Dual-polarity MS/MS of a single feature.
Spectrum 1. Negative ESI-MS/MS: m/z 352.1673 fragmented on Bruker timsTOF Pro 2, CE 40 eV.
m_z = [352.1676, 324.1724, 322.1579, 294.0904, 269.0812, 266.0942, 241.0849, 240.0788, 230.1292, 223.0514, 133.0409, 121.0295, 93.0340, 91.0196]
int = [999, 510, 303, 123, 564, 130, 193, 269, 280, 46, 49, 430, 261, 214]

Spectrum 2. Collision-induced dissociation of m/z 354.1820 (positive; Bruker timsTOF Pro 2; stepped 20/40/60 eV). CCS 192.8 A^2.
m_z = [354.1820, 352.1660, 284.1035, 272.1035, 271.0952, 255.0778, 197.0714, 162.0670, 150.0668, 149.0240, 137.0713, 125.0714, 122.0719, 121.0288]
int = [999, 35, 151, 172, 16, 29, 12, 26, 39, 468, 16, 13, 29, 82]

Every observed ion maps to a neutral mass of 353.1746 from 352.1673 as [M-H]-, 353.1747 from 354.1820 as [M+H]+.
formula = C20H23N3O3
fragments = from the [M-H]- precursor, 324.1724 C19H22N3O2-, 322.1579 C19H20N3O2-, 269.0812 C14H11N3O3-, 230.1292 C13H16N3O-, 121.0295 C7H5O2-
smiles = Cc1cc(NC(=O)c2ccc3c(c2)OCO3)cnc1N1CCCCC1C
name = N-[5-methyl-6-(2-methylpiperidin-1-yl)pyridin-3-yl]-1,3-dioxaindane-5-carboxamide
